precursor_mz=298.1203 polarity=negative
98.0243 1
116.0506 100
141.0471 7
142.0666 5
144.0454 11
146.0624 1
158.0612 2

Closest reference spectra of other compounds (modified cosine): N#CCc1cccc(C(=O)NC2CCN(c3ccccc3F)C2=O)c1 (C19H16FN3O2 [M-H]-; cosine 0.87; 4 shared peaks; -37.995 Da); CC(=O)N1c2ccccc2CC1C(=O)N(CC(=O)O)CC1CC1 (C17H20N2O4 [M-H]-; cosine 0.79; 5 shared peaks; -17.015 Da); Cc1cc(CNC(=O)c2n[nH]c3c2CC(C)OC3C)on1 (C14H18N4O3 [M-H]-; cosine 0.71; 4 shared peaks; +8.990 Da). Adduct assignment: [M-H]-. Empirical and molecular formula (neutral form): C16H17N3O3. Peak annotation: 144.0454 C9H6NO-; 142.0666 C10H8N-; 141.0471 C9H5N2-; 116.0506 C8H6N-. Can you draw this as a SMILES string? CC(=O)N1c2ccccc2CC1C(=O)NCc1cc(C)no1. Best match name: (2S)-1-acetyl-N-[(3-methyl-1,2-oxazol-5-yl)methyl]-2,3-dihydro-1H-indole-2-carboxamide. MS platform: Bruker timsTOF Pro 2. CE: 60 eV. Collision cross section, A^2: 171.8.
